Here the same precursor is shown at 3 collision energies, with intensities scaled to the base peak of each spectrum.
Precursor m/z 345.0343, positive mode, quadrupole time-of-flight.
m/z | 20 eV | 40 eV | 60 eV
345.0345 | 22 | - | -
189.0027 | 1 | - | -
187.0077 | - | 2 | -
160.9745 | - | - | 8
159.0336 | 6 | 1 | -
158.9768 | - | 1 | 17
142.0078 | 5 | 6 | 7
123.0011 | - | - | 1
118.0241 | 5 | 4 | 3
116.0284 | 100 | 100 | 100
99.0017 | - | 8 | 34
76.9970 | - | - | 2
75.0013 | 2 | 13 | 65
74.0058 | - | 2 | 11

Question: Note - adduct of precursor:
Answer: [M+H]+
Question: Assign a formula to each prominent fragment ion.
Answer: 116.0284 C3H6N3S+, 99.0017 C3H3N2S+
Question: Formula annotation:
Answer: C13H14Cl2N4OS
Question: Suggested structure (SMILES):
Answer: c1(Cl)cc(C(C)(C)NC(=O)Nc2nnc(C)s2)ccc1Cl
Question: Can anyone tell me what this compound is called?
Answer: 1-[2-(3,4-dichlorophenyl)propan-2-yl]-3-(5-methyl-1,3,4-thiadiazol-2-yl)urea
